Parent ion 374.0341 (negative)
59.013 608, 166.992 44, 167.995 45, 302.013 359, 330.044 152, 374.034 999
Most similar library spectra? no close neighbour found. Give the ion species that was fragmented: [M-H]-. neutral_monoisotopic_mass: 375.0429. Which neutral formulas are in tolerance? C13H10ClN9OS (-1.0 ppm), C16H11FN3O5P (-1.8 ppm), C12H20Cl2NO6P (+2.3 ppm), C19H15Cl2NO3 (-4.1 ppm), C11H14F4N3O3PS (-4.2 ppm); 78 CHNOPSFCl formulas within 5 ppm. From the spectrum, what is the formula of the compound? C19H15Cl2NO3. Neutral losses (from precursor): CO2 (carbon dioxide) to 330.044. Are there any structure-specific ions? 59.013 = acetate or sugar cross-ring ion. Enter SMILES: O=C(O)CCCc1nc(-c2ccc(Cl)c(Cl)c2)c(-c2ccccc2)o1. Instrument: Orbitrap ID-X, MSn scans merged into one pseudo-MS2. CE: merged NCE 20/30/40/60.
